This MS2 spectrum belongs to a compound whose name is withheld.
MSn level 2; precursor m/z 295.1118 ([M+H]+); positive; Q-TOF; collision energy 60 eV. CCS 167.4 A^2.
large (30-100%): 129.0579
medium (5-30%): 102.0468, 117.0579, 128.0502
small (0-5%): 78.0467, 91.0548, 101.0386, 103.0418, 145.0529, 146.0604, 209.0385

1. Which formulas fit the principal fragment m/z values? 129.0579 C9H7N+; 128.0502 C9H6N+
2. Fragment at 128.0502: C9H6N+
3. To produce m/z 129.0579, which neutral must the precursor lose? C5H12NO3S
4. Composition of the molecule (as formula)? C14H18N2O3S
5. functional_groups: alcohol; sulfonamide; benzene ring; pyridine
6. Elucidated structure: S(=O)(=O)(NC(CC)CCO)c1cccc2ncccc12
